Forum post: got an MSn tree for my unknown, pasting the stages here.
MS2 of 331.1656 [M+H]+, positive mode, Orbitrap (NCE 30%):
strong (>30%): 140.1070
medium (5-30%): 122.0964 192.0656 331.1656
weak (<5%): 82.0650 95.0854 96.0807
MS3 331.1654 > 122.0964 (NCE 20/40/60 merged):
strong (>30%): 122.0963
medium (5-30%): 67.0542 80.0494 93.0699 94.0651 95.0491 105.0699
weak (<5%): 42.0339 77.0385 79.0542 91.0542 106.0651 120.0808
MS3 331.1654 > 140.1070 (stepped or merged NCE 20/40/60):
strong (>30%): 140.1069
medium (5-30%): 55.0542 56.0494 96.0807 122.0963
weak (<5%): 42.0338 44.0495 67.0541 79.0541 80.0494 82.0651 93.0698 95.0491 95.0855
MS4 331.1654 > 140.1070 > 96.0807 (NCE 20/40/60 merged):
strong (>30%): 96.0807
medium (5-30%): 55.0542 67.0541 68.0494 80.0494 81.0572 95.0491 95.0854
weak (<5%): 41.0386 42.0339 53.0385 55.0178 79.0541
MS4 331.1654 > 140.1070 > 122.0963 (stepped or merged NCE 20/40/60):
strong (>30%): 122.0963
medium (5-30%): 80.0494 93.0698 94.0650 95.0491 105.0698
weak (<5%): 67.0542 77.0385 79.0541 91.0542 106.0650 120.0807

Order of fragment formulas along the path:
C18H23N2O4+ -(C10H11NO4)-> C8H12N+
C18H23N2O4+ -(C10H9NO3)-> C8H14NO+ -(C2H4O)-> C6H10N+
C18H23N2O4+ -(C10H9NO3)-> C8H14NO+ -(H2O)-> C8H12N+
{"formula": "C18H22N2O4", "smiles": "COC(=O)c1cc2cc(NC(=O)CCC3CCNCC3)ccc2o1"}
